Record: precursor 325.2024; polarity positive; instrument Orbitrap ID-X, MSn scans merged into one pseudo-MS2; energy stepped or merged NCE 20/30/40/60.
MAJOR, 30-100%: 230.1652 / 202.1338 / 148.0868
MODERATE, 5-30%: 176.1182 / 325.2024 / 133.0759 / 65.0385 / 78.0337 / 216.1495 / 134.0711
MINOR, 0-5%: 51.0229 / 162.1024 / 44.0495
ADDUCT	[M+H]+
NEUTRAL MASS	324.1950
FORMULA	C19H24N4O
FRAGMENTS	230.1652 C14H20N3+; 202.1338 C12H16N3+; 176.1182 C10H14N3+; 148.0868 C8H10N3+; 133.0759 C8H9N2+
SMILES	c1cc(OCC2CCCN(c3cc(C4CCC4)ncn3)C2)ccn1
